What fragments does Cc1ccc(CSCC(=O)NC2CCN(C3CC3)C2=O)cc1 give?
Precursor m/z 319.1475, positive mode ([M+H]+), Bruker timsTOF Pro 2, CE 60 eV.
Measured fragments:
**30-100%** 105.070 [C8H9+]
**5-30%** 77.039 [C6H5+], 79.055 [C6H7+], 103.055 [C8H7+]
Collision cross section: 167.5
